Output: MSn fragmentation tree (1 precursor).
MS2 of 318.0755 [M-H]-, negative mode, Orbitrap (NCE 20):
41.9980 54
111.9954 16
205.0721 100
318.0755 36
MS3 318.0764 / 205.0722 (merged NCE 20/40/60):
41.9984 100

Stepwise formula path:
C14H13ClN5O2-, minus C5H4ClN gives C9H9N4O2-
Q: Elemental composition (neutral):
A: C14H14ClN5O2
Q: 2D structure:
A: O=C(NCCCNC(=O)c1cccnc1Cl)c1cnccn1
